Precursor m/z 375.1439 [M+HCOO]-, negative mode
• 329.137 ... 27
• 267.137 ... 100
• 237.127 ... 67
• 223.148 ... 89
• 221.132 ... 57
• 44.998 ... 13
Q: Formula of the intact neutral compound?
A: C19H22O5
Q: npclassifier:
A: Terpenoids; Diterpenoids; Gibberellins
Q: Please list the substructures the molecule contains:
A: carboxylic acid, lactone, alcohol
Q: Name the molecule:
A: 13-Deoxy-Isogibberellic acid
Q: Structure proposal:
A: C=C1CC23CC1CCC2C1=CC2OC(=O)C(C)(C2O)C1C3C(=O)O
Q: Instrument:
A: Orbitrap ID-X
Q: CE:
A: NCE 20%
